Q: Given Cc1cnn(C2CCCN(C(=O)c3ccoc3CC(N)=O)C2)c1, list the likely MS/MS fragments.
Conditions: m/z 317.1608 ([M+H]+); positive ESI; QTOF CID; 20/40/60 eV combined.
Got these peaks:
Large	124.0397 [C6H6NO2+]	166.1343 [C9H16N3+]	84.0812 [C5H10N+]	300.1346 [C16H18N3O3+]	317.1614 [C16H21N4O3+]	135.0080 [C7H3O3+]
Medium	152.0346 [C7H6NO3+]	218.0814 [C12H12NO3+]	95.0132 [C5H3O2+]	121.0289 [C7H5O2+]	96.0448 [C5H6NO+]	190.0843	189.0662 [C10H9N2O2+]
CCS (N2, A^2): 167.3
